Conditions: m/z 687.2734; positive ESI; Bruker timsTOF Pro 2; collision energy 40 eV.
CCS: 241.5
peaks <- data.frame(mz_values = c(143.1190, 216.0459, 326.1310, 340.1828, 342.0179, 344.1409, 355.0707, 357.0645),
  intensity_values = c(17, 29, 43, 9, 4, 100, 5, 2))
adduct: [2M+H]+
formula: C18H18FN3O3
fragments: 344.1409 C18H19FN3O3+, 216.0459 C12H7FNO2+
smiles: O=C1CCCC(CNC(=O)c2ccc(Oc3ccc(F)cc3)nc2)N1
